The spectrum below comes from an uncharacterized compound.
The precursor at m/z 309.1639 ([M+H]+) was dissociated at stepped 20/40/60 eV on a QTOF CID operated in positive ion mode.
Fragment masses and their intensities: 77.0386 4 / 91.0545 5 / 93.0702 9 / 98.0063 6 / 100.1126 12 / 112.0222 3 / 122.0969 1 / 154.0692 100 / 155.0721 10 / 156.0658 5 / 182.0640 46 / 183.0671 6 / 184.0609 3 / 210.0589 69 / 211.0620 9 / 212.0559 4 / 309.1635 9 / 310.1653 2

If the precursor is [M+H]+, then M = 309.1639 - 1.0073 = 308.1566 Da.
27 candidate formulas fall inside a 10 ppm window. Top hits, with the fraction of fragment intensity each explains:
C16H24N2O2S +2.5 ppm, 90%
C13H22F2N2O4 +6.0 ppm, 86%
C9H21FN8OS +7.5 ppm, 93%
Equal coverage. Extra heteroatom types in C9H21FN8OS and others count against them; C16H24N2O2S stands (+2.5 ppm, RDBE 6).
Key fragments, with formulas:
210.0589 C10H12NO2S+, loss of C6H13N
182.0640 C9H12NOS+, loss of C7H13NO
154.0692 C8H12NS+, loss of C8H13NO2
100.1126 C6H14N+, loss of C10H11NO2S
98.0063 C4H4NS+, loss of C12H21NO2
Annotated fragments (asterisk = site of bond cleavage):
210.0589 *C(=O)Cn1c2c(sc1=O)CCCCC2
182.0640 *Cn1c2c(sc1=O)CCCCC2
100.1126 *N1CCCCCC1
Conclusion: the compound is O=C(Cn1c2c(sc1=O)CCCCC2)N1CCCCCC1, formula C16H24N2O2S.
